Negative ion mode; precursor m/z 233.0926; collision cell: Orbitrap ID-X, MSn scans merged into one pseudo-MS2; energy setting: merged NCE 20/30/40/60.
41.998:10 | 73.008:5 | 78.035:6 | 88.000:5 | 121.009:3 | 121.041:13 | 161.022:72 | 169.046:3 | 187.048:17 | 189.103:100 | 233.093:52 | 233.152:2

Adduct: [M-H]-
Candidate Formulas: C7H15ClN6O (+1.2 ppm), C10H16F2N2S (-1.5 ppm), C6H15N6O2P (+2.0 ppm), C12H14N2O3 (-2.4 ppm); 5 CHNOPSFCl formulas within 5 ppm
Formula: C12H14N2O3
Neutral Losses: CO2 (carbon dioxide) to 189.103
Diagnostic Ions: 41.998 = cyanate
Smiles: O=C(O)C1CCCN(C(=O)c2ccccn2)C1
